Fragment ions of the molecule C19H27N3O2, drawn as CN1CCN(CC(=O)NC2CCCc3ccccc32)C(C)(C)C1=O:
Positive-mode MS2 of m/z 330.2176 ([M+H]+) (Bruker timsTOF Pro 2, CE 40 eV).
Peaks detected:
[131.0861: 1.00 "C10H11+" / 172.1446: 0.15 "C8H18N3O+" / 91.0552: 0.14 "C7H7+" / 126.0915: 0.12 "C7H12NO+" / 116.0624: 0.09 "C9H8+" / 115.0875: 0.08 "C5H11N2O+" / 115.0555: 0.06 "C9H7+"]
